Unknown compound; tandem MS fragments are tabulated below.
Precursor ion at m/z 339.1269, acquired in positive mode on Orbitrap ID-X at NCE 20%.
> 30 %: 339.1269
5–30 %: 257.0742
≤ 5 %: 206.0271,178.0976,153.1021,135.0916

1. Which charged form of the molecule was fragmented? [M+H]+
2. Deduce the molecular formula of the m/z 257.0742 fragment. C14H13N2OS+
3. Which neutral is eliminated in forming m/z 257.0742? C4H6N2
4. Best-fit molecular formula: C18H18N4OS
5. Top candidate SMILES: Cc1cnn(CC2CN(C(=O)c3csc(-c4ccccc4)n3)C2)c1
6. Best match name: 4-{3-[(4-methyl-1H-pyrazol-1-yl)methyl]azetidine-1-carbonyl}-2-phenyl-1,3-thiazole
